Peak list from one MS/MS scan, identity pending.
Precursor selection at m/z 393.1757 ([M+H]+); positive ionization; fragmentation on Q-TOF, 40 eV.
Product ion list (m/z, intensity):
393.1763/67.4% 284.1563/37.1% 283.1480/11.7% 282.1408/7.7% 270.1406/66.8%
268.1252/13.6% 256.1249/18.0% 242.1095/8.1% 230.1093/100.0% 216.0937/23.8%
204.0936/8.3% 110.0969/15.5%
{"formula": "C19H25FN4O2S", "smiles": "Fc1ccccc1-c1nc(N2CCCC(CN(C)S(C)(=O)=O)C2)ncc1C", "name": "N-({1-[4-(2-fluorophenyl)-5-methylpyrimidin-2-yl]piperidin-3-yl}methyl)-N-methylmethanesulfonamide"}
